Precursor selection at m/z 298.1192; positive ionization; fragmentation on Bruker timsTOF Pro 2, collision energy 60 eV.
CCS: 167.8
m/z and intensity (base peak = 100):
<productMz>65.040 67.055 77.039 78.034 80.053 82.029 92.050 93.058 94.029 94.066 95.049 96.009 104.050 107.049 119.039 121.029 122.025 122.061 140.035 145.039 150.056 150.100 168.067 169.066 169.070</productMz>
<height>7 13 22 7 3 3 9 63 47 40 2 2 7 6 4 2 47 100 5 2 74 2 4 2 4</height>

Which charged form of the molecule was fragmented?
[M+H]+
Neutral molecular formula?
C16H15N3O3
Give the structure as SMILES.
COc1ccccc1-c1noc(-c2coc(C3CCC3)n2)n1
